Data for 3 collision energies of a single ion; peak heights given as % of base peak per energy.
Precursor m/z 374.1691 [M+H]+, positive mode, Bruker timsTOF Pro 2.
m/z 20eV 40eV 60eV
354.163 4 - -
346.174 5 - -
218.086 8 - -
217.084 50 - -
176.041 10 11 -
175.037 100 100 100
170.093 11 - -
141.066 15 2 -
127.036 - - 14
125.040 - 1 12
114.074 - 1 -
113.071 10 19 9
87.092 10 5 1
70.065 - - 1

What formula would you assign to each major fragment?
217.084 C11H12F3O+, 175.037 C8H6F3O+, 141.066 C6H9N2O2+, 127.036 C7H5F2+, 113.071 C5H9N2O+, 87.092 C4H11N2+
Assigned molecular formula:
C17H22F3N3O3
Connectivity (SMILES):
C1CNC(=O)C(C)N1C(=O)NCc1ccc(OC(C)C)cc1C(F)(F)F
